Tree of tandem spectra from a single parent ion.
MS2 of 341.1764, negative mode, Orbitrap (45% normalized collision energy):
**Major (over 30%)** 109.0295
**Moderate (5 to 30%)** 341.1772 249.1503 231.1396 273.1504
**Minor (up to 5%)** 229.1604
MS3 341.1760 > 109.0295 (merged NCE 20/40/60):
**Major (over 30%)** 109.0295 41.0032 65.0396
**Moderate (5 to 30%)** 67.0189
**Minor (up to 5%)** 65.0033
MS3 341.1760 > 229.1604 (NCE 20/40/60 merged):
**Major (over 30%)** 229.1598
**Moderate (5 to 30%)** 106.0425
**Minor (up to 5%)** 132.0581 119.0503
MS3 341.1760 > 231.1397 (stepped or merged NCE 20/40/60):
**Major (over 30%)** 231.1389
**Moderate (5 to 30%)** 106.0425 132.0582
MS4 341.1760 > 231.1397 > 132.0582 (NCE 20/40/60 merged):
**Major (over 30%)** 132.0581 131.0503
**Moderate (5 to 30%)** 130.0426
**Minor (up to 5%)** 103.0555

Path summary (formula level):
C21H25O4- -(C15H20O2)-> C6H5O2-
C21H25O4- -(C6H6O2)-> C15H19O2- -(C6H11O)-> C9H8O-
1. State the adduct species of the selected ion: [M-H]-
2. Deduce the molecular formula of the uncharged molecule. C21H26O4
3. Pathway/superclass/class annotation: Polyketides > Aromatic polyketides
4. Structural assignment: O=C(CCCCCCCCc1ccc(O)cc1)c1c(O)cccc1O
5. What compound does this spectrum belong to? Malabaricone B
6. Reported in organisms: Myristica malabarica, Myristica fragrans and 3 more
